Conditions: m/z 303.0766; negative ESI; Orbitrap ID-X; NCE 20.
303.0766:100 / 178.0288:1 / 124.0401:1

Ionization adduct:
[M-H]-
Identify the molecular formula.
C13H12F4N2O2
Give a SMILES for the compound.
O=C1CCCC(C(=O)Nc2ccc(F)c(C(F)(F)F)c2)N1
